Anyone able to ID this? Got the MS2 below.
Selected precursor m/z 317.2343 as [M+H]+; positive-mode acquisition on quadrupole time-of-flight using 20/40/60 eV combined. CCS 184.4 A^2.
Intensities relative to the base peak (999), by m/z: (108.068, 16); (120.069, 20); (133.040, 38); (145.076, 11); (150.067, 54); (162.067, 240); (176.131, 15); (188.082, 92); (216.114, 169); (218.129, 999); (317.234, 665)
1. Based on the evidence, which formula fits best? C18H28N4O
2. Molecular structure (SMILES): CN(CC1CCC1)C(=O)NCc1ccnc(N2CCCCC2)c1
